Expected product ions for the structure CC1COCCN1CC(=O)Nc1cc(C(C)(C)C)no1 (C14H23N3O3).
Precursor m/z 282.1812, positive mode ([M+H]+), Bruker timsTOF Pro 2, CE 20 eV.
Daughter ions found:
282.1813 (48), 226.1190 (36), 185.0925 (14), 160.0974 (2), 159.1132 (22), 142.0865 (7), 141.1031 (2), 124.0876 (3), 114.0918 (100)
Collision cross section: 174.9
